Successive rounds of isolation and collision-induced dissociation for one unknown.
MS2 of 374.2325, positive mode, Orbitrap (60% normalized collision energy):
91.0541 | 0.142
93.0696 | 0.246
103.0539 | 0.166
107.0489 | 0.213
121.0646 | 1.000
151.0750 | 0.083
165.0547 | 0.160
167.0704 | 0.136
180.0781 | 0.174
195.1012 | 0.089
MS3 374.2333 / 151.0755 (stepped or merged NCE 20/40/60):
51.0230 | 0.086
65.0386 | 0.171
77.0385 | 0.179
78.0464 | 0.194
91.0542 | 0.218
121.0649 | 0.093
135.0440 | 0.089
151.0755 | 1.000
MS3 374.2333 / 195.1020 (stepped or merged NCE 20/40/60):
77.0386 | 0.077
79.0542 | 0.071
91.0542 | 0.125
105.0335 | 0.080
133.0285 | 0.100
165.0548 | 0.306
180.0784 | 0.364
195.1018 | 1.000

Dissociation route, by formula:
C22H32NO4+, minus C13H21NO2 gives C9H11O2+
C22H32NO4+, minus C11H17NO gives C11H15O3+
State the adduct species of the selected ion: [M+NH4]+. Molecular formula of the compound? C22H28O4. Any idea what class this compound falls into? Stilbenes. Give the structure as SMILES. c1cc(OCC=C(C)C)ccc1CCc1cc(OC)c(OC)c(OC)c1.
